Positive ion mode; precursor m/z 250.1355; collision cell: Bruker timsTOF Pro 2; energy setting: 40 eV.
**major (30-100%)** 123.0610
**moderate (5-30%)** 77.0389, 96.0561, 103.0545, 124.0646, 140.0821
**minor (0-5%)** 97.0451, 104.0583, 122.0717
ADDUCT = [M+H]+
PRECURSOR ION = C13H17FN3O+
FORMULA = C13H16FN3O
RDBE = 7
SMILES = Cc1cccc(F)c1CNc1ccn(CCO)n1
